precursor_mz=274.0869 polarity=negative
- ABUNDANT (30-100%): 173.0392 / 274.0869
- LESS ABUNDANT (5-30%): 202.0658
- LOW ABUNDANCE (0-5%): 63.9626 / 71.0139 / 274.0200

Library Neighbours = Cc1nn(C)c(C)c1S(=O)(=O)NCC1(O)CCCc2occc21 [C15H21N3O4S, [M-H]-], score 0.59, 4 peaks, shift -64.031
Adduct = [M-H]-
Candidate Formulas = C10H17N3O4S (+0.7 ppm), C8H19F2N3OS2 (+1.5 ppm), C18H13NO2 (-1.6 ppm), C11H10FN7O (+4.0 ppm); 15 CHNOPSFCl formulas within 5 ppm
Formula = C10H17N3O4S
Precursor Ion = C10H16N3O4S-
Fragments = 202.0658 C7H12N3O2S-; 173.0392 C6H9N2O2S-
Smiles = CCn1cc(S(=O)(=O)N(C)C(C)C(=O)O)nc1C
Instrument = Orbitrap ID-X
Collision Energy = 20% (normalized)
